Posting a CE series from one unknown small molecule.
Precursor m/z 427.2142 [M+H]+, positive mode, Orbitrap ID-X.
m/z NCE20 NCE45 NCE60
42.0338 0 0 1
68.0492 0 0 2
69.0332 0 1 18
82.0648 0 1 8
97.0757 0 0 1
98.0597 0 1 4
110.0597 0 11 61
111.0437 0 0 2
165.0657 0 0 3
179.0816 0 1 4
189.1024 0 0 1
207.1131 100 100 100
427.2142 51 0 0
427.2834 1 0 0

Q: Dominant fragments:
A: 207.1131 C11H15N2O2+, 69.0332 C4H5O+
Q: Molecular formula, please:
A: C23H27FN4O3
Q: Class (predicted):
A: Pyridopyrimidines
Q: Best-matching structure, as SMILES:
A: Cc1nc2n(c(=O)c1CCN1CCC(c3noc4cc(F)ccc34)CC1)CCCC2O
Q: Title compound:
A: Paliperidone
